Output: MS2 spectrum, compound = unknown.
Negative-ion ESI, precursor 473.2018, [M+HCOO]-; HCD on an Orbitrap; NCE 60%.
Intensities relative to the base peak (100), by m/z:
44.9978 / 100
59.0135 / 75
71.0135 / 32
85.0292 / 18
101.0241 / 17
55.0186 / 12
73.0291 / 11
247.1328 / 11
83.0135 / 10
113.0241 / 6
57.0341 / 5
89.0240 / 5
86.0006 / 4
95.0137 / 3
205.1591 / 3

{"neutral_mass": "428.2046", "precursor_ion": "C22H33O11-", "fragments": "101.0241 C4H5O3-; 85.0292 C4H5O2-; 71.0135 C3H3O2-; 59.0135 C2H3O2-; 44.9978 CHO2-", "formula": "C21H32O9", "rdbe": "6", "class": "Lipids and lipid-like molecules > Prenol lipids > Terpene lactones", "groups": "lactone, alcohol, glycoside", "smiles": "OC1C(C(C)CCCOC2OC(CO)C(O)C(O)C2O)=C(C)CC2OC(=O)C(=C)C21"}
